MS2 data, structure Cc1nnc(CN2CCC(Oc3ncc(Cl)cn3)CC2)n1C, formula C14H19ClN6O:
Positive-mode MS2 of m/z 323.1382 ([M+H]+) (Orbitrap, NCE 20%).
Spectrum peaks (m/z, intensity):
[193.1446,100%] [226.0742,92%] [96.0806,44%] [323.1379,21%]
